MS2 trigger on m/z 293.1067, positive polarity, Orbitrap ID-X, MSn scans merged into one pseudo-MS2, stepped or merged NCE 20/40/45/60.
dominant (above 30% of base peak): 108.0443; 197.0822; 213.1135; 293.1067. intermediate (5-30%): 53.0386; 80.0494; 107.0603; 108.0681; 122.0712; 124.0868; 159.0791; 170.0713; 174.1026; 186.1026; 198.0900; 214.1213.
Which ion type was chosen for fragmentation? [M+H]+
Possible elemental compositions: C13H16N4O2S (+0.1 ppm), C11H10F2N8 (-0.8 ppm), C12H18ClFN2O3 (+1.5 ppm), C7H19Cl2FN6O (+4.4 ppm), C6H19ClFN6O2P (+5.0 ppm); 21 CHNOPSFCl formulas within 5 ppm
Formula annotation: C13H16N4O2S
Identify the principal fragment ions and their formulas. 214.1213 C12H14N4+, 213.1135 C12H13N4+, 197.0822 C11H9N4+
Resolved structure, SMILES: CCc1cc(NCc2ccc(S(C)(=O)=O)nc2)ncn1
